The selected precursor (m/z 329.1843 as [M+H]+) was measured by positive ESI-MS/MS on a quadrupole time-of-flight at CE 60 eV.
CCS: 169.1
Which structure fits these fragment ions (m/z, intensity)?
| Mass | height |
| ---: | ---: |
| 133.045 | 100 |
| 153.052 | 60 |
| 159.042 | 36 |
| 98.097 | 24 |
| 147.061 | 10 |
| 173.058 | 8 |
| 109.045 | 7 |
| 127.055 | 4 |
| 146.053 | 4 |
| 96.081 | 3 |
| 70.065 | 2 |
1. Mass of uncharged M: 328.1762
2. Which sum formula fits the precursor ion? C17H24F3N2O+
3. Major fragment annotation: 159.042 C8H6F3+, 133.045 C9H6F+, 98.097 C6H12N+
4. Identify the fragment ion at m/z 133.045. C9H6F+
5. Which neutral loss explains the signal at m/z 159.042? C9H18N2O
6. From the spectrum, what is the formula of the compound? C17H23F3N2O
7. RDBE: 6
8. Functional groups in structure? amide, tertiary amine, benzene ring, piperidine, trifluoromethyl
9. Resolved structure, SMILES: CC(CC(=O)NC1CCN(C)CC1)c1ccccc1C(F)(F)F
